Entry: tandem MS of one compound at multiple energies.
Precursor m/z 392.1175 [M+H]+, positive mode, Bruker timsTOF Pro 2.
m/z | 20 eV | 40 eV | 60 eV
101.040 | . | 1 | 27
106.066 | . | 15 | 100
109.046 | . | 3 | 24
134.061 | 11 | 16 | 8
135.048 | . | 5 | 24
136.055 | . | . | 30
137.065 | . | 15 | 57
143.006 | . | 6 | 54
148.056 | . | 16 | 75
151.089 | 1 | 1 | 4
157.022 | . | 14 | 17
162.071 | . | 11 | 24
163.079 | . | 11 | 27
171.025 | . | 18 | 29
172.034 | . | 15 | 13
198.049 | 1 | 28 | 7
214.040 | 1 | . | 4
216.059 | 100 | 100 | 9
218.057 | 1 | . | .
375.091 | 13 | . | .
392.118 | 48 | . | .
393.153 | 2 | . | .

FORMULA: C19H19ClFN3O3
SMILES: NC(=O)c1ccc(CNC(=O)N2CCOC(c3ccc(F)c(Cl)c3)C2)cc1
